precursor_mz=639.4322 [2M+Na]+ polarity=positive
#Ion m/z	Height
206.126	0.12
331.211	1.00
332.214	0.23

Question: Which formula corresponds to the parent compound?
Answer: C16H28N4O2
Question: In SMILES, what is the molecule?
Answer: C=CCNC(=O)NC1CCN(C(=O)NC2CCCCC2)CC1
Question: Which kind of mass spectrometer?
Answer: Bruker timsTOF Pro 2
Question: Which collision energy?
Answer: 20/40/60 eV combined
Question: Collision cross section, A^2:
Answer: 249.9
